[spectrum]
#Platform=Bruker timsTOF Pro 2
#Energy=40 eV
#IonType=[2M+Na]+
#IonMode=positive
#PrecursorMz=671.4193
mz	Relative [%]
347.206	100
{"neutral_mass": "324.2161", "formula": "C16H28N4O3", "precursor_ion": "C32H56N8NaO6+", "fragments": "347.206 C16H28N4NaO3+"}
